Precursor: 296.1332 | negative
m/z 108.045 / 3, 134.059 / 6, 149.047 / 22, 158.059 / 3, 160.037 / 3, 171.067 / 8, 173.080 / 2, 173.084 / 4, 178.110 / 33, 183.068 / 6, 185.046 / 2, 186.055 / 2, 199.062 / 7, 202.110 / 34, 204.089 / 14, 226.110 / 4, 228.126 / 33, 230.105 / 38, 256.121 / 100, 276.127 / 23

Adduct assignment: [M-H]-
Identify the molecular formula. C13H17F2N5O
Assign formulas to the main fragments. 276.127 C13H15FN5O-, 256.121 C13H14N5O-, 230.105 C11H12N5O-, 228.126 C12H14N5-, 204.089 C9H10N5O-, 202.110 C10H12N5-, 178.110 C8H12N5-, 149.047 C6H5N4O-
From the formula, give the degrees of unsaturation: 7
Structure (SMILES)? N1CCN(c2ncc(NC(=O)C3CC(F)(F)C3)cn2)CC1
Instrument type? Bruker timsTOF Pro 2
Which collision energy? 40 eV
CCS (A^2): 174.6
